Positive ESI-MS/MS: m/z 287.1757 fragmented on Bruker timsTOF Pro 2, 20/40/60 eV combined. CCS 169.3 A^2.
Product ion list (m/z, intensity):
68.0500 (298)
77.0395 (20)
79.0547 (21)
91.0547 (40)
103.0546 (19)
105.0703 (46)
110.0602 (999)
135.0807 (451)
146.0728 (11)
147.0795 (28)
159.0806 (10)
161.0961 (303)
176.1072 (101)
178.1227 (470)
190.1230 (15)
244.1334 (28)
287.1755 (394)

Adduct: [M+H]+
Diagnostic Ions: 91.0547 = benzyl/tropylium, 77.0395 = phenyl
Formula: C17H22N2O2
Groups: methoxy, tertiary amine, benzene ring
Smiles: COc1ccc2c(c1)CCCN(Cc1c(C)noc1C)C2
